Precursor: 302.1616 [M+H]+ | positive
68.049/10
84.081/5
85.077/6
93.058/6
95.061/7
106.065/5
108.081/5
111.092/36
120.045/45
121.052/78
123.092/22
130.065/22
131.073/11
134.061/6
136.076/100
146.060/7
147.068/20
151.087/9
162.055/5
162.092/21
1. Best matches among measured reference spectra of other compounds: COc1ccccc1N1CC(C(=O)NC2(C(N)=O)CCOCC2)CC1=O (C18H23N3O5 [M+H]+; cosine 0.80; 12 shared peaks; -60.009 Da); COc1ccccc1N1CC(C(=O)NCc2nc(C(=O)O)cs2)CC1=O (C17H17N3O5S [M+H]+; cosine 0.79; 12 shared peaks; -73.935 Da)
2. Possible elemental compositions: C15H19N5O2 (+1.5 ppm), C10H25FN3O4P (-7.8 ppm), C8H24N5O5P (+9.4 ppm), C13H18F3N5 (+9.6 ppm); 23 CHNOPSFCl formulas within 10 ppm
3. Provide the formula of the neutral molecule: C15H19N5O2
4. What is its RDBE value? 9
5. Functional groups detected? lactam; methoxy; primary amine; benzene ring
6. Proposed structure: COc1ccccc1N1CCC(n2cc(CCN)nn2)C1=O
7. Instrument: Bruker timsTOF Pro 2
8. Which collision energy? 40 eV
9. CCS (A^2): 175.0
